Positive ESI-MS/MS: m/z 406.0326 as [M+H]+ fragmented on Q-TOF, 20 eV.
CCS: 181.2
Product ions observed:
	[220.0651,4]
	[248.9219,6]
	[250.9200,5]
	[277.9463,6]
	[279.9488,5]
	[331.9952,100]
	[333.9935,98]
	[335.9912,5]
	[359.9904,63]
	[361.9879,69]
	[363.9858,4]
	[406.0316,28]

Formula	C15H20BrNO5S
Groups	ester, methoxy, sulfonamide, benzene ring, piperidine, aryl bromide
Name	ethyl 1-(4-bromo-3-methoxybenzenesulfonyl)piperidine-3-carboxylate
Smiles	C1C(C(=O)OCC)CCCN1S(=O)(=O)c1ccc(Br)c(OC)c1
